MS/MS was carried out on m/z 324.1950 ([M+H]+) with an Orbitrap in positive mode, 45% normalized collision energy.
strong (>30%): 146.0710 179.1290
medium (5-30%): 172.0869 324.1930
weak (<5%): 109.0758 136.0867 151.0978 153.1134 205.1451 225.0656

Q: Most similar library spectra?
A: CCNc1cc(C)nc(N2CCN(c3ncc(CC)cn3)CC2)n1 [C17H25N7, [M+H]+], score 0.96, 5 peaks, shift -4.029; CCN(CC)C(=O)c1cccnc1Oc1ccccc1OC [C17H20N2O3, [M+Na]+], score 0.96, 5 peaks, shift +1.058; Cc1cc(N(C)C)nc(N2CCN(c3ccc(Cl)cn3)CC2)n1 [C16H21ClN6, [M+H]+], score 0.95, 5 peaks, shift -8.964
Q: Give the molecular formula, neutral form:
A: C21H25NO2
Q: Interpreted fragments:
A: 205.1451 C13H19NO+; 179.1290 C11H17NO+; 172.0869 C12H12O+; 151.0978 C9H13NO+
